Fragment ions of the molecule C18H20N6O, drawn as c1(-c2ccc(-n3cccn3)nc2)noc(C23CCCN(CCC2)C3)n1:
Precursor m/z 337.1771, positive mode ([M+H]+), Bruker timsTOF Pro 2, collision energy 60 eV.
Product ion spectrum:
    124.113 <1000>
    96.082 <486>
    110.097 <150>
    82.066 <95>
    117.045 <80>
    198.078 <63>
    144.056 <53>
    95.086 <44>
